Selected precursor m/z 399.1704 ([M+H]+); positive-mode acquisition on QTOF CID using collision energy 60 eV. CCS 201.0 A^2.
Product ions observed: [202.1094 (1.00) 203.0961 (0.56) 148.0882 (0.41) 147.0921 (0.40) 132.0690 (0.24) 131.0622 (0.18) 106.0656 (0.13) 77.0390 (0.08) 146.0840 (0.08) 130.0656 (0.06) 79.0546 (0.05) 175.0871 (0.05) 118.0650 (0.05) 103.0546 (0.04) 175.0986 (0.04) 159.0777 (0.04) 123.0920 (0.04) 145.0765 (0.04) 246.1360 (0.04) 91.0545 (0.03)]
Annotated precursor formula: C20H24ClN6O+
Neutral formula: C20H23ClN6O
Which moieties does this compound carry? amide, secondary amine, benzene ring, piperazine, pyrazole, aryl chloride
Any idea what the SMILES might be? Cc1nn(C)c(C)c1-c1cc(C(=O)N2CCNCC2c2cccc(Cl)c2)[nH]n1
